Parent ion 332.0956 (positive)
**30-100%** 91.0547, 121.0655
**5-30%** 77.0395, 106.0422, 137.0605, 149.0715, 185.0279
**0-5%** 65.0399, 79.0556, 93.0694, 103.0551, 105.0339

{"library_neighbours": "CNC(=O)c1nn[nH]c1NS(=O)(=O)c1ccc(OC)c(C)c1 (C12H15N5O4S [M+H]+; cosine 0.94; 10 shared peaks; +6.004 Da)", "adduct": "[M+H-H2O]+", "candidate_formulas": "C17H19NO5S (+1.4 ppm), C14H18ClF2N3O3 (-4.5 ppm), C14H23NO5S2 (-8.2 ppm); 86 CHNOPSFCl formulas within 10 ppm", "formula": "C17H19NO5S", "fragments": "185.0279 C8H9O3S+; 137.0605 C8H9O2+; 121.0655 C8H9O+; 106.0422 C7H6O+; 105.0339 C7H5O+; 93.0694 C7H9+; 91.0547 C7H7+; 77.0395 C6H5+", "rdbe": "9", "smiles": "COc1ccc(S(=O)(=O)NCCc2ccccc2C(=O)O)cc1C", "instrument": "Bruker timsTOF Pro 2", "collision_energy": "40 eV", "ccs": "178.0"}
